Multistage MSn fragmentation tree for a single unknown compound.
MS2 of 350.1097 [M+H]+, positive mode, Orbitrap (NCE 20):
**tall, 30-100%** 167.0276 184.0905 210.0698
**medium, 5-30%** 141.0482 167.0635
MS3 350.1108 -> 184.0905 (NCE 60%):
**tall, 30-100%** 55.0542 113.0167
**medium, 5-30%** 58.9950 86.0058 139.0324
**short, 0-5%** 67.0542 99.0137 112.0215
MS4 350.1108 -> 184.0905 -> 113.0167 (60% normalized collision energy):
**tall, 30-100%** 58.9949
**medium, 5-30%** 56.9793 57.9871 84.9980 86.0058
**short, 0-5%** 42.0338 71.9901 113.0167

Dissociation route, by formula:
C15H20N5OS2+ -(C7H6N2OS)-> C8H14N3S+ -(C4H9N)-> C4H5N2S+
1. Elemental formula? C15H19N5OS2
2. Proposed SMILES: O=C(Nc1nc(C2CC2)cs1)NC1CCN(c2nccs2)CC1
